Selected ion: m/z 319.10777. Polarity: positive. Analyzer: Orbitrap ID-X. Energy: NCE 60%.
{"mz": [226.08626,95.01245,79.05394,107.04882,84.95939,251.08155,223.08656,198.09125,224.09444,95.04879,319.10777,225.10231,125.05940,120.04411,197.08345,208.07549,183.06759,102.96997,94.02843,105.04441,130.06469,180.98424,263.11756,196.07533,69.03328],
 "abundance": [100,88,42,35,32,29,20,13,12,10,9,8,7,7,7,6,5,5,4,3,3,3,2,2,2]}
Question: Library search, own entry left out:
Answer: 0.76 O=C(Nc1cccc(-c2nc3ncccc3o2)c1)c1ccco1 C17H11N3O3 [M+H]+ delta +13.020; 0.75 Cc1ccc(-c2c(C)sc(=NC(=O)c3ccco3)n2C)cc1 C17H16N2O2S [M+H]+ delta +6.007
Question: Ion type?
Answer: [M+H]+
Question: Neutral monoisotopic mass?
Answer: 318.1004
Question: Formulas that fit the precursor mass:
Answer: C19H14N2O3 (+0.2 ppm), C12H14N8OS (-2.0 ppm), C15H18F3O2P (+2.6 ppm), C8H17ClF2N6O3 (-4.3 ppm); 33 CHNOPSFCl formulas within 5 ppm
Question: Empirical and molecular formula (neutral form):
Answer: C19H14N2O3
Question: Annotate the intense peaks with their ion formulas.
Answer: 251.08155 C15H11N2O2+; 224.09444 C14H12N2O+; 223.08656 C14H11N2O+; 95.01245 C5H3O2+; 79.05394 C6H7+
Question: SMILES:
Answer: c1c(C)ccc2nc(-c3ccc(NC(=O)c4ccco4)cc3)oc12
